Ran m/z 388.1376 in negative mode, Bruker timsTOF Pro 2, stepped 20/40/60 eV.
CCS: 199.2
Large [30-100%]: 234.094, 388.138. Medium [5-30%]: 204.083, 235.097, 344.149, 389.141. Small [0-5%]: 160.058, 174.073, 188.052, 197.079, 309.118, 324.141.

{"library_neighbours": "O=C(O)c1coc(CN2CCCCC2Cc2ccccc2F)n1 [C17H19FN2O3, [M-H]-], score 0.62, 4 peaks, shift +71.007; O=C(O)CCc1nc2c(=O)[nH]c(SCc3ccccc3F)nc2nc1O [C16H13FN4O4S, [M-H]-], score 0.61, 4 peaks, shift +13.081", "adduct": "[M-H]-", "formula": "C21H21F2NO4", "fragments": "344.149 C20H20F2NO2-; 234.094 C13H13FNO2-; 204.083 C12H11FNO-; 197.079 C11H11F2O-", "smiles": "CN(Cc1ccc(C(=O)O)cc1)C(=O)C1(c2ccc(F)cc2F)CCOCC1"}
